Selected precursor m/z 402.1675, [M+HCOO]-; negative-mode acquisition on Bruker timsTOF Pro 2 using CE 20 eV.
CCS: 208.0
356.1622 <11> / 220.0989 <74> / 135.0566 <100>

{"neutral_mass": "357.1689", "formula": "C19H23N3O4", "precursor_ion": "C20H24N3O6-", "neutral_losses": "CH2O2 (formic acid from the adduct) to 356.1622", "smiles": "O=C(NC1CC(O)C1n1cccn1)c1ccc(OC2CCOCC2)cc1"}
